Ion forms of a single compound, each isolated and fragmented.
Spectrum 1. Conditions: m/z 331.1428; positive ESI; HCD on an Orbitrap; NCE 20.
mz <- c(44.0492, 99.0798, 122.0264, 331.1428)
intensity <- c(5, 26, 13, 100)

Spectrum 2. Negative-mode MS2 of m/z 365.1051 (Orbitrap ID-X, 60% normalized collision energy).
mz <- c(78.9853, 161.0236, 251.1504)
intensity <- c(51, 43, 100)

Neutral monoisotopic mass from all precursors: 330.1355 from 331.1428 as [M+H]+, 330.1357 from 365.1051 as [M+Cl]-.
1. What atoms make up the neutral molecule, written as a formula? C13H22N4O4S
2. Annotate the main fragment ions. from the [M+H]+ precursor, 122.0264 C3H8NO2S+, 99.0798 C6H11O+, 44.0492 C2H6N+
3. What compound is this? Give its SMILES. CN(CC(=O)Nc1cnn(CC2CCOCC2)c1)S(C)(=O)=O
